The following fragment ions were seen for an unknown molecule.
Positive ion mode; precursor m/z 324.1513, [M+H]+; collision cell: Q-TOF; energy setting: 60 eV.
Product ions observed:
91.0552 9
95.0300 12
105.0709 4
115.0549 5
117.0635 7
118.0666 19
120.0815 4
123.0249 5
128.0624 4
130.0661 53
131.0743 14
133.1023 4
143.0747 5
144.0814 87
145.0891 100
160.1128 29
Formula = C19H18FN3O
Smiles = Fc1ccc(-c2nnc(CNc3cccc4c3CCCC4)o2)cc1
Name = N-{[5-(4-fluorophenyl)-1,3,4-oxadiazol-2-yl]methyl}-5,6,7,8-tetrahydronaphthalen-1-amine
